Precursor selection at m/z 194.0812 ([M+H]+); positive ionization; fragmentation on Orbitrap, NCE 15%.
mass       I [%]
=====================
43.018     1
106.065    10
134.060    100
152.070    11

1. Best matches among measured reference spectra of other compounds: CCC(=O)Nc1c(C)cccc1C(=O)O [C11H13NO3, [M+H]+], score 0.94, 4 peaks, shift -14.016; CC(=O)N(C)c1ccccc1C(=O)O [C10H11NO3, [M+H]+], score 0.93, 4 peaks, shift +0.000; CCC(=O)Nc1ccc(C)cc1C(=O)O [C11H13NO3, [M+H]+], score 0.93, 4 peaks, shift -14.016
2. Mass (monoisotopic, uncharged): 193.0739
3. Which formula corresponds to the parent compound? C10H11NO3
4. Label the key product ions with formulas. 152.070 C8H10NO2+; 134.060 C8H8NO+; 106.065 C7H8N+
5. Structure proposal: CC(=O)Nc1ccccc1CC(=O)O
6. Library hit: 2-(2-acetamidophenyl)acetic acid
